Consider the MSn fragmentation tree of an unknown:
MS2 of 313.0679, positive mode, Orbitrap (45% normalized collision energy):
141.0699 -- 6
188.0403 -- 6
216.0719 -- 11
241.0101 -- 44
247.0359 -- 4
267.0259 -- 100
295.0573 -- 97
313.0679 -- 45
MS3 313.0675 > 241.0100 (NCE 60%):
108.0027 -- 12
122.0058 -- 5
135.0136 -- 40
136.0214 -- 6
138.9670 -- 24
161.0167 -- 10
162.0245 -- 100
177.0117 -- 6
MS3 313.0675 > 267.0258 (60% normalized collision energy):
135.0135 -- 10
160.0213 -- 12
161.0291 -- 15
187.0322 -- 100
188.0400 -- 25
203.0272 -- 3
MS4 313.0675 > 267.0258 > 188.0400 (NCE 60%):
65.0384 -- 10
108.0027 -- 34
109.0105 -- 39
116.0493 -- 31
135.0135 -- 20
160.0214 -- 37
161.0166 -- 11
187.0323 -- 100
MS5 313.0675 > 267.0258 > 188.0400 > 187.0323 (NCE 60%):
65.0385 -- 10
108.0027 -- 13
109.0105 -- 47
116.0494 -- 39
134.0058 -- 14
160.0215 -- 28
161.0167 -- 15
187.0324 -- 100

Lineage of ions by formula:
C13H17N2O3S2+ -(C4H8O)-> C9H9N2O2S2+
C13H17N2O3S2+ -(C2H6O)-> C11H11N2O2S2+ -(CH3O2S)-> C10H8N2S+ -(H)-> C10H7N2S+
{"adduct": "[M+H]+", "formula": "C13H16N2O3S2", "smiles": "CS(=O)(=O)c1cccc2sc(N3CCCC(O)C3)nc12"}
